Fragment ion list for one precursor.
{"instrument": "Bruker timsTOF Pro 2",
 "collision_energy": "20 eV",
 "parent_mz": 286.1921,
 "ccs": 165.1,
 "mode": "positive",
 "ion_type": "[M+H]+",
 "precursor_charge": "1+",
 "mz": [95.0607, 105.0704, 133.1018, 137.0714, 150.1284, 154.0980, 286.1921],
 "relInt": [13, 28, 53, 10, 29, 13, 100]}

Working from [M+H]+: M = 286.1921 - 1.0073 = 285.1848 Da.
There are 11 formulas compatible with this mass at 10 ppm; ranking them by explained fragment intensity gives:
C14H24FN3O2 -1.5 ppm, 100%
C17H23N3O +2.5 ppm, 100%
C14H27N3OS -9.3 ppm, 100%
C10H20FN9 +7.9 ppm, 84%
C15H28NO2P -3.3 ppm, 76%
Tied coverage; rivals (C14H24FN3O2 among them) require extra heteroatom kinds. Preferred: C17H23N3O, +2.5 ppm, RDBE 8.
Product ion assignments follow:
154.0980 C7H12N3O+, loss of C10H12
150.1284 C10H16N+, loss of C7H8N2O
137.0714 C7H9N2O+, loss of C10H15N
133.1018 C10H13+, loss of C7H11N3O
105.0704 C8H9+, loss of C9H15N3O
95.0607 C5H7N2+, loss of C12H17NO
Putative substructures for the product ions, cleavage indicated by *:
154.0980 *NC(=O)CCc1cnn(C)c1
150.1284 *NC(C)Cc1ccccc1C
137.0714 *C(=O)CCc1cnn(C)c1
133.1018 *C(C)Cc1ccccc1C
Candidate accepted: Cc1ccccc1CC(C)NC(=O)CCc1cnn(C)c1, C17H23N3O.
